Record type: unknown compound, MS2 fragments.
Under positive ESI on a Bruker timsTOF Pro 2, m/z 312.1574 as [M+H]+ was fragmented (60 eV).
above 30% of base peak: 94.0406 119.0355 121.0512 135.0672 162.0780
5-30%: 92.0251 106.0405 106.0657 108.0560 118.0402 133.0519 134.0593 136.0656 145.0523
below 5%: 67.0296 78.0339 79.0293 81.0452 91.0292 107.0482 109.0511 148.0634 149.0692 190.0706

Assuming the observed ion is [M+H]+, M is 312.1574 - 1.0073 = 311.1501 Da.
Elemental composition C15H17N7O (+2.1 ppm, RDBE 11), picked from 31 formulas within 10 ppm.
Fragments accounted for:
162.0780 C7H8N5+, loss of C8H10N2O
134.0593 C8H8NO+, loss of C7H10N6
121.0512 C5H5N4+, loss of C10H13N3O
119.0355 C5H3N4+, loss of C10H15N3O
106.0657 C7H8N+, loss of C8H10N6O
Assigned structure CC(NC(=O)CN(C)c1ncnc2nc[nH]c12)c1ccccn1; molecular formula C15H17N7O.
